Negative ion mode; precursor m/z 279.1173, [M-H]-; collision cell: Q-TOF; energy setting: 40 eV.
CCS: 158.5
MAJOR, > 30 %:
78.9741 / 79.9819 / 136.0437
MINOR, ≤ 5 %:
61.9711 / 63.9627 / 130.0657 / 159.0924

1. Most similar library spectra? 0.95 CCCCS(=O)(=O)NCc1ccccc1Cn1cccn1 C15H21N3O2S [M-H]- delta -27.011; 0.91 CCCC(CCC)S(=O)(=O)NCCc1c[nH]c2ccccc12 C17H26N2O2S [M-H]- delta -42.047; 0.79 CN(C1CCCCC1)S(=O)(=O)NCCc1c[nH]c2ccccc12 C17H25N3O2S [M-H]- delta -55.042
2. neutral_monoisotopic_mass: 280.1245
3. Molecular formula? C14H20N2O2S
4. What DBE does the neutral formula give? 6
5. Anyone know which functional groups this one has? sulfonamide; benzene ring; indole
6. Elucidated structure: CCCCS(=O)(=O)NCCc1c[nH]c2ccccc12
7. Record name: N-[2-(1H-indol-3-yl)ethyl]butane-1-sulfonamide
